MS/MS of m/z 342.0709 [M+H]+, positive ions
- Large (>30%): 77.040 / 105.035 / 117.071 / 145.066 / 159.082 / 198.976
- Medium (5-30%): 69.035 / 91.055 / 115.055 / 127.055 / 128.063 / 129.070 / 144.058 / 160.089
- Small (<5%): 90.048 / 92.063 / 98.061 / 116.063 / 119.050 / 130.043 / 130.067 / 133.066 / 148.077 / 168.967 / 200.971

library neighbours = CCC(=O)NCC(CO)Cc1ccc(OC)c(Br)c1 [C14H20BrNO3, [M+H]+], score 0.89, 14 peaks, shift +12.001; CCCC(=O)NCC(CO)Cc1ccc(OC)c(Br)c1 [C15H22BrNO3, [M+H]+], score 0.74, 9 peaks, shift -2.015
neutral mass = 341.0627
formula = C15H20BrNO3
fragments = 198.976 C8H8BrO+; 145.066 C10H9O+; 117.071 C9H9+; 105.035 C7H5O+; 77.040 C6H5+
rdbe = 6
smiles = COc1ccc(CC(CO)CNC(=O)C2CC2)cc1Br
instrument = Bruker timsTOF Pro 2
collision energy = 60 eV
ccs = 168.0
